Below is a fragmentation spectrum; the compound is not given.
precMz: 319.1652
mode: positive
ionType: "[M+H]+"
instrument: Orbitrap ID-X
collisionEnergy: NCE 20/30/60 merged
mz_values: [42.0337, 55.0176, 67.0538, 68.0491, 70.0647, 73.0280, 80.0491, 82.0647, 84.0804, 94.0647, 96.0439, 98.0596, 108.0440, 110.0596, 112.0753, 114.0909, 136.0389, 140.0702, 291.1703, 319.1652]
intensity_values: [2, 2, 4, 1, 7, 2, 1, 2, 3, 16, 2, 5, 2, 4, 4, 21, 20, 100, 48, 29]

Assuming [M+H]+, what neutral mass results? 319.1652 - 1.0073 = 318.1579 Da.
How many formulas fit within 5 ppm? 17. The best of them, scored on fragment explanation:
C17H22N2O4 -0.1 ppm, 100%
C10H22N8O2S -2.3 ppm, 100%
C11H23N6O3P +3.1 ppm, 80%
C14H23FN2O5 -3.7 ppm, 92%
Parsimony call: C17H22N2O4 (-0.1 ppm, RDBE 8) beats C10H22N8O2S, which covers the fragments equally but needs more heteroatom kinds.
Fragment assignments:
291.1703 C16H23N2O3+, loss of carbon monoxide (CO)
140.0702 C7H10NO2+, loss of C10H13NO2
136.0389 C7H6NO2+, loss of C10H17NO2
114.0909 C6H12NO+, loss of C11H11NO3
112.0753 C6H10NO+, loss of C11H13NO3
110.0596 C6H8NO+, loss of C11H15NO3
98.0596 C5H8NO+, loss of C12H15NO3
94.0647 C6H8N+, loss of C11H15NO4
70.0647 C4H8N+, loss of C13H15NO4; pyrrolinium (proline/pyrrolidine immonium)
Structural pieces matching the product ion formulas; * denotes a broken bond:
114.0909 *CC(*)N1CCOCC1
112.0753 *CC(*)N1CCOCC1
110.0596 *CC(*)N1CCOCC1
98.0596 *C(*)N1CCOCC1
Answer: C17H22N2O4, C1COCCN1C1CC(=O)N(c2ccccc2OCCC)C1=O
